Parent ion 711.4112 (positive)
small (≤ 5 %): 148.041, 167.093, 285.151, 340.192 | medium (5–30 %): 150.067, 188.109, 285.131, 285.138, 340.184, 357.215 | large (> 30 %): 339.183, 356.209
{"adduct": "[2M+H]+", "formula": "C19H25N5O2", "fragments": "356.209 C19H26N5O2+; 339.183 C19H23N4O2+; 150.067 C7H8N3O+", "name": "4-(4-{[methyl(prop-2-en-1-yl)amino]methyl}benzamido)-3-(propan-2-yl)-1H-pyrazole-5-carboxamide", "smiles": "O=C(Nc1c(C(C)C)n[nH]c1C(N)=O)c1ccc(CN(C)CC=C)cc1", "instrument": "Bruker timsTOF Pro 2", "collision_energy": "40 eV", "ccs": "267.1"}
